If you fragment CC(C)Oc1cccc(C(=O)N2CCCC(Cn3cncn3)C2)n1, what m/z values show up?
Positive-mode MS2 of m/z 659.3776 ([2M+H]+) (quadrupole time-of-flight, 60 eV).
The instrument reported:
81.0692 <4> / 94.0277 <4> / 122.0241 <14> / 219.1134 <100> / 288.1457 <72>
